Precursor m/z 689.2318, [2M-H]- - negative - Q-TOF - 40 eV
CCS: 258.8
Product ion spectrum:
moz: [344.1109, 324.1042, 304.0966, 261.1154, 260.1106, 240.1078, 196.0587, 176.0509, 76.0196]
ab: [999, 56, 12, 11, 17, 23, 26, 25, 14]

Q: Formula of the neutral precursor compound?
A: C16H18F3NO4
Q: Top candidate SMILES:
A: O=C(O)C1CN(C(=O)COCCc2ccccc2)CC1C(F)(F)F
